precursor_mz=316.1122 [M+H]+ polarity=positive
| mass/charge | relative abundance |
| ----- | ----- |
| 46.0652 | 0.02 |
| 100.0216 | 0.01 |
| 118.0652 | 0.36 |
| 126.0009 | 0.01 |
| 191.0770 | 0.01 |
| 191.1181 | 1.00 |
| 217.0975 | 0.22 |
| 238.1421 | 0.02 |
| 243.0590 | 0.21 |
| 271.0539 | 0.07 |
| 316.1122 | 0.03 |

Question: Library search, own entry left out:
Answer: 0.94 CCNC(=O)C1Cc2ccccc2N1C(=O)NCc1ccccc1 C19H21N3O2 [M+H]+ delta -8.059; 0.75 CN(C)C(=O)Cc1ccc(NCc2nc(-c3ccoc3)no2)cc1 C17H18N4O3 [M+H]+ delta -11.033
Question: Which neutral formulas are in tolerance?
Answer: C9H17N9S2 (+0.3 ppm), C10H23Cl2N5S (-0.6 ppm), C16H17N3O2S (+2.5 ppm), C21H14FNO (-3.2 ppm), C15H22ClNO2S (-3.3 ppm); 23 CHNOPSFCl formulas within 5 ppm
Question: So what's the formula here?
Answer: C16H17N3O2S
Question: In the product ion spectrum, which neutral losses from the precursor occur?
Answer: C2H7N (dimethylamine or ethylamine) to 271.0539
Question: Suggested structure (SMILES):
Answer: N1(C(=O)Nc2cccs2)c2ccccc2CC1C(=O)NCC
Question: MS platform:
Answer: Orbitrap ID-X
Question: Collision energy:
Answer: 15% (normalized)
